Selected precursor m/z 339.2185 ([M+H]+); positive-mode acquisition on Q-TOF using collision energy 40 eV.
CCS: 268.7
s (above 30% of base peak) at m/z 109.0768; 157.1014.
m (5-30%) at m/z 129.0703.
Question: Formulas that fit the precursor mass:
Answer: C12H28ClFN8 (+0.8 ppm), C20H26N4O (+1.7 ppm), C13H23FN10 (+6.2 ppm), C18H36Cl2O (-9.2 ppm); 25 CHNOPSFCl formulas within 10 ppm
Question: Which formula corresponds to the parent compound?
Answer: C20H26N4O
Question: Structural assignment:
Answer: CC(c1cnn(C)c1)N(C)C(=O)NC1CC2CCCc3cccc1c32
